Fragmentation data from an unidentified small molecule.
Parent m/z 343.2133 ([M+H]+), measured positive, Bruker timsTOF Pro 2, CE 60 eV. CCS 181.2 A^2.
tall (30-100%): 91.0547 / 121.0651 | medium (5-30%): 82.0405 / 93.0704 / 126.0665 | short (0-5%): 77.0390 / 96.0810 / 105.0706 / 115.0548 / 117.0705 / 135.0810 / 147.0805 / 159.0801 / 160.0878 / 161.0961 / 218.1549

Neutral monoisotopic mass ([M+H]+): 343.2133 - 1.0073 = 342.2060 Da
Taking C19H26N4O2 from the 34 candidates at 10 ppm (+1.3 ppm error, RDBE 9).
Here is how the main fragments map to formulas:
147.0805 C10H11O+, loss of C9H16N4O
126.0665 C5H8N3O+, loss of C14H19NO
121.0651 C8H9O+, loss of C11H18N4O
93.0704 C7H9+, loss of C12H18N4O2
91.0547 C7H7+, loss of C12H20N4O2; benzyl/tropylium
82.0405 C3H4N3+, loss of C16H23NO2
Fragment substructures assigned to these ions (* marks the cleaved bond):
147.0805 *CCC(*)c1ccccc1OC
126.0665 *c1nnc2n1CCOC2
121.0651 *C(*)c1ccccc1OC
Structure: COc1ccccc1C1CCC(C)CN1Cc1nnc2n1CCOC2 (C19H26N4O2).
